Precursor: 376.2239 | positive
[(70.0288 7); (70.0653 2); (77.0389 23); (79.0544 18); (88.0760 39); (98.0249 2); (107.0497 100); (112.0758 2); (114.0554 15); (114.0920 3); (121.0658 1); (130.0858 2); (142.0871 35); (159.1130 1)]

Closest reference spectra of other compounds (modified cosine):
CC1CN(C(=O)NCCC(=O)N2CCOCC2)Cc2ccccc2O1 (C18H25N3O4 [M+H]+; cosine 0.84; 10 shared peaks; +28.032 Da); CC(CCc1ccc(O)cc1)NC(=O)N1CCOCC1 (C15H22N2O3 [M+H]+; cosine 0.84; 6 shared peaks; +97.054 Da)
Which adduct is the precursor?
[M+H]+
What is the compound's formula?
C20H29N3O4
Which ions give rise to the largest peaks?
142.0871 C7H12NO2+, 114.0554 C5H8NO2+, 107.0497 C7H7O+, 88.0760 C4H10NO+, 79.0544 C6H7+, 77.0389 C6H5+, 70.0288 C3H4NO+
Which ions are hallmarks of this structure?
77.0389 = phenyl
Connectivity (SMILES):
O=C(NCCC(=O)N1CCOCC1)NCc1ccccc1OC1CCCC1
Instrument:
Bruker timsTOF Pro 2
Energy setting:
60 eV
CCS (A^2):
194.3
